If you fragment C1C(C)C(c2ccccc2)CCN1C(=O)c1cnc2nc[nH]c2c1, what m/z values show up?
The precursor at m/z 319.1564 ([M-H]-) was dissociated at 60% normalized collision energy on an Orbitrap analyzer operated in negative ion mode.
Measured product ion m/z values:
strong (above 30% of base peak)	213.078 [C11H9N4O-] 227.093 [C12H11N4O-] 173.046 [C8H5N4O-] 117.033 [C6H3N3-]
medium (5-30%)	319.156 [C19H19N4O-] 118.041 [C6H4N3-] 211.062 120.020
